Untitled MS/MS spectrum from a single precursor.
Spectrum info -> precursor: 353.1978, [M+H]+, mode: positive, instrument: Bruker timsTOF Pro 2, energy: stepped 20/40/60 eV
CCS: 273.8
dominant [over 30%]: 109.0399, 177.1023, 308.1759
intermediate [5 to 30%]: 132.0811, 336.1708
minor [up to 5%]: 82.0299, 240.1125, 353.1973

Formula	C20H24N4O2
Smiles	Cc1c(C(=O)N2CCc3ccccc3C2C(N)=O)cnn1C1CCCC1
